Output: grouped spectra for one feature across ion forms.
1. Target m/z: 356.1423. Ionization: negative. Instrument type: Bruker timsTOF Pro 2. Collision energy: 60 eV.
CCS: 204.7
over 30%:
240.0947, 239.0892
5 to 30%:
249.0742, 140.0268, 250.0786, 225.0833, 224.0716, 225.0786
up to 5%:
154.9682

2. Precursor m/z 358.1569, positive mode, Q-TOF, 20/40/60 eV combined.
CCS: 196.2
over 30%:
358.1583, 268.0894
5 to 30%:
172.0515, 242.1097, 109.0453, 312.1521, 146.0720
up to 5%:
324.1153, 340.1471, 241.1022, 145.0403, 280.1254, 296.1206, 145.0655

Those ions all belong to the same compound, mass 357.1496 from 356.1423 as [M-H]-; 357.1496 from 358.1569 as [M+H]+.
FORMULA	C19H20FN3O3
FRAGMENTS	from the [M+H]+ precursor, 324.1153 C18H15FN3O2+, 312.1521 C18H19FN3O+, 268.0894 C15H11FN3O+, 242.1097 C14H13FN3+, 109.0453 C7H6F+
SMILES	COCC(C)(O)C(=O)Nc1ccc2[nH]c(Cc3ccc(F)cc3)nc2c1
